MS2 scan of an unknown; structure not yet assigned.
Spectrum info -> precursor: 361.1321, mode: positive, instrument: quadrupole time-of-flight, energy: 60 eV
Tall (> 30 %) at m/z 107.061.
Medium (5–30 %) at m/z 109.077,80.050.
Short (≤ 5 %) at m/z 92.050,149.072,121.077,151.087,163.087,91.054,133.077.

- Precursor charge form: [M+H]+
- Precursor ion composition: C19H22ClN2O3+
- For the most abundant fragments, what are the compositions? 109.077 C6H9N2+, 107.061 C6H7N2+, 92.050 C6H6N+
- Which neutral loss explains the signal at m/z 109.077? C13H13ClO3
- Formula: C19H21ClN2O3
- Double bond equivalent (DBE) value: 10
- Write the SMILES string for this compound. CC(=O)Nc1ccc(NC(=O)CCCOc2ccc(Cl)cc2C)cc1
- Name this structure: 4-(4-chloro-2-methylphenoxy)-N-(4-acetamidophenyl)butanamide
